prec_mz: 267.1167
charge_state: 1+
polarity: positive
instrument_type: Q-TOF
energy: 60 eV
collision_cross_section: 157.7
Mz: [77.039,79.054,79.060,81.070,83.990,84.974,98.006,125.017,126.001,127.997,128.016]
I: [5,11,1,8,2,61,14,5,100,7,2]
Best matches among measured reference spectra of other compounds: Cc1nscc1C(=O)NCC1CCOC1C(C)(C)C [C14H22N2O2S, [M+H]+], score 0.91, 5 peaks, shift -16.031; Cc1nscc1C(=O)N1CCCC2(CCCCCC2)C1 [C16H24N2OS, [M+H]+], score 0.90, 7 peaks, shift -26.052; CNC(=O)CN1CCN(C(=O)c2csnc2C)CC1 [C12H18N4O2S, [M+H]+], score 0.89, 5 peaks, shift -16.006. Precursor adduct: [M+H]+. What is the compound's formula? C13H18N2O2S. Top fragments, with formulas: 126.001 C5H4NOS+; 98.006 C4H4NS+; 79.054 C6H7+. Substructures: amide; morpholine. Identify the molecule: 6-(3-methyl-1,2-thiazole-4-carbonyl)-9-oxa-6-azaspiro[4.5]decane. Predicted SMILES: Cc1nscc1C(=O)N1CCOCC12CCCC2.
